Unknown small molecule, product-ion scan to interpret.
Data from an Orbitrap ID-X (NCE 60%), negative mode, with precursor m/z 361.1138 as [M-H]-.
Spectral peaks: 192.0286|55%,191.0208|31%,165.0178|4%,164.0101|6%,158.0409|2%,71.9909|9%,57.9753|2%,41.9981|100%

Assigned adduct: [M-H]-. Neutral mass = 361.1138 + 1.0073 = 362.1211 Da.
Formula: C17H19FN4O2S, -0.5 ppm, RDBE 10 (one of 51 candidates at 5 ppm).
Sub-formulas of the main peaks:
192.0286 C10H7FNS-, loss of C7H11N3O2
191.0208 C10H6FNS-, loss of C7H12N3O2
41.9981 CNO-, loss of C16H18FN3OS; cyanate
The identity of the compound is NC(=O)Nc1cc(-c2cccc(F)c2)sc1C(=O)NC1CCCNC1, formula C17H19FN4O2S.
Predicted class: Thiophene carboxylic acids and derivatives
